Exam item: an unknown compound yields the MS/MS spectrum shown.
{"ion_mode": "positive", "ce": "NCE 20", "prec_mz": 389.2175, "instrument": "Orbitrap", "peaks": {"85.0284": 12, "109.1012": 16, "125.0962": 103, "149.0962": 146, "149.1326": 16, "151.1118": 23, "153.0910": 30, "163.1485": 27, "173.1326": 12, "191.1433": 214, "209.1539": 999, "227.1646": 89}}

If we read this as [M+H]+, the neutral should be 389.2175 - 1.0073 = 388.2102 Da.
A 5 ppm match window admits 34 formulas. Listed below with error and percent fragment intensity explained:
C14H29N8O3P +0.5 ppm, 100%
C19H32O8 +1.3 ppm, 99%
C13H25FN10O3 +1.8 ppm, 100%
C20H28N4O4 -2.1 ppm, 100%
C13H28N10O2S -3.9 ppm, 100%
Tie-break: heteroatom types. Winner C19H32O8 (+1.3 ppm, RDBE 4); runner-up C20H28N4O4 needs more element kinds.
Major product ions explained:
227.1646 C13H23O3+, loss of an anhydrohexose (C6H10O5)
209.1539 C13H21O2+, loss of a hexose (C6H12O6)
191.1433 C13H19O+, loss of C6H14O7
149.0962 C10H13O+, loss of C9H20O7
125.0962 C8H13O+, loss of C11H20O7
Which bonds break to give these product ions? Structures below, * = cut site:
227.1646 *OC(C)CCC1(O)C(C)=CC(=O)CC1(C)C
209.1539 *C(C)CCC1(O)C(C)=CC(=O)CC1(C)C
191.1433 *C(C)CCC1(*)C(C)=CC(=O)CC1(C)C
149.0962 *CC1(*)C(C)=CC(=O)CC1(C)C
Our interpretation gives icariside B5 (C19H32O8): CC1=CC(=O)CC(C)(C)C1(O)CCC(C)OC1OC(CO)C(O)C(O)C1O
Assign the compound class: Lipids and lipid-like molecules > Fatty Acyls > Fatty acyl glycosides
Source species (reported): Sarcandra glabra, Camellia sinensis
